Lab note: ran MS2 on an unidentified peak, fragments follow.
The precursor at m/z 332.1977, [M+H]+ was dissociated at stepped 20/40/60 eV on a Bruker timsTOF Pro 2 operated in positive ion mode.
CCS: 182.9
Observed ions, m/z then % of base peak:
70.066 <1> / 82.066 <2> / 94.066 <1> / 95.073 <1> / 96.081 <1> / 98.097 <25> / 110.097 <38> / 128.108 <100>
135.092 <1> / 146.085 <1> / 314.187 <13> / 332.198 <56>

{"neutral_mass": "331.1896", "precursor_ion": "C18H26N3O3+", "fragments": "314.187 C18H24N3O2+; 128.108 C7H14NO+; 110.097 C7H12N+; 98.097 C6H12N+", "neutral_losses": "H2O (water) to 314.187", "formula": "C18H25N3O3", "rdbe": "8", "groups": "amide, lactam, alcohol, tertiary amine, benzene ring, piperidine", "smiles": "CC1(O)CCCN(CC(=O)N2c3ccccc3NC(=O)C2(C)C)C1"}
